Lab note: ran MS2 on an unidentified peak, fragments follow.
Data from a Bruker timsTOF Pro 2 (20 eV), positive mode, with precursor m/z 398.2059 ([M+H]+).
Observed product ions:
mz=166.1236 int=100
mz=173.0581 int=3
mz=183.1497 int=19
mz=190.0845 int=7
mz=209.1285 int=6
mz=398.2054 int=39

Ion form [M+H]+; neutral M computed as 398.2059 - 1.0073 = 397.1986.
Entry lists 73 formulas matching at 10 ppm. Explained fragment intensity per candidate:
C15H24FN9O3 0.0 ppm, 100%
C20H26F3N3O2 +2.3 ppm, 100%
C18H23N9O2 +2.9 ppm, 100%
C22H27N3O4 -3.9 ppm, 100%
Spectrum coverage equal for C20H26F3N3O2 and C18H23N9O2. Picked C20H26F3N3O2, +2.3 ppm, RDBE 8.
Going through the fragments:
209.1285 C11H17N2O2+, loss of C9H10F3N
190.0845 C9H11F3N+, loss of C11H16N2O2
183.1497 C10H19N2O+, loss of C10H8F3NO
Substructures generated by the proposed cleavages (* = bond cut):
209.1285 *C(=O)NC1CCCC(N2CCCC2=O)C1
190.0845 *NCc1ccccc1CC(F)(F)F
183.1497 *NC1CCCC(N2CCCC2=O)C1
Final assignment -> 1-[3-(2-oxopyrrolidin-1-yl)cyclohexyl]-3-{[2-(2,2,2-trifluoroethyl)phenyl]methyl}urea, C20H26F3N3O2, O=C(NCc1ccccc1CC(F)(F)F)NC1CCCC(N2CCCC2=O)C1
